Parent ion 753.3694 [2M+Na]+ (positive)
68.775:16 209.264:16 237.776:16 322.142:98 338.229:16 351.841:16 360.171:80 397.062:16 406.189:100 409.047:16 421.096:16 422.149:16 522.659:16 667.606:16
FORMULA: C19H25F2N3O2
RDBE: 8
INSTRUMENT: Bruker timsTOF Pro 2
COLLISION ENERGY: 40 eV
CCS: 271.8
